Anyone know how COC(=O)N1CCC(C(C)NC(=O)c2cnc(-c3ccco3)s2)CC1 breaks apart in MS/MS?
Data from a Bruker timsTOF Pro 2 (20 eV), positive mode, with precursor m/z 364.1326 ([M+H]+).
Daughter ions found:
Strong (above 30% of base peak)	177.9965	332.1070
Medium (5-30%)	152.0173	364.1336
Weak (below 5%)	170.1181	195.0230	221.0384
CCS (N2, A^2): 184.9
